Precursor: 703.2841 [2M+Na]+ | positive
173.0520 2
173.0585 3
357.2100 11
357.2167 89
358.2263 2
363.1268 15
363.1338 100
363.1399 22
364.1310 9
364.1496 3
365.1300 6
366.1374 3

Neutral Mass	340.1457
Formula	C16H24N2O4S
Rdbe	6
Smiles	CCOc1ccc(S(=O)(=O)N2CC3OCCN(C)C3C2)c(C)c1
Instrument	Bruker timsTOF Pro 2
Collision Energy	40 eV
Ccs	271.2
